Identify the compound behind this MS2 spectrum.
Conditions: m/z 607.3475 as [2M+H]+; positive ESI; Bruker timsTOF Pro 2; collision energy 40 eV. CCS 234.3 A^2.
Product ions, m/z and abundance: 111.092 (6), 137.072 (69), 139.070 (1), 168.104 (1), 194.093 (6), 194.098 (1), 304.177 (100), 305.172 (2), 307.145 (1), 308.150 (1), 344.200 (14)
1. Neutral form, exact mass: 303.1695
2. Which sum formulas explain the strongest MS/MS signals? 304.177 C15H22N5O2+, 194.093 C9H12N3O2+, 137.072 C7H9N2O+, 111.092 C6H11N2+
3. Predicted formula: C15H21N5O2
4. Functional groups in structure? amide, pyrazole
5. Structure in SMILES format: Cc1nn(C)c(C)c1C(=O)N1CCCCCC1c1ncon1
